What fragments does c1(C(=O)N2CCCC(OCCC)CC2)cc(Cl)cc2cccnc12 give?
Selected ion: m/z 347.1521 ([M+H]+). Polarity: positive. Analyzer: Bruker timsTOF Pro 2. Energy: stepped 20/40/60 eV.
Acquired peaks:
# High [over 30%]
347.153 [C19H24ClN2O2+], 190.006 [C10H5ClNO+], 162.011 [C9H5ClN+]
# Mid [5 to 30%]
287.095 [C16H16ClN2O+], 127.042 [C9H5N+]
# Low [up to 5%]
126.034 [C9H4N+]
CCS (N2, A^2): 178.7
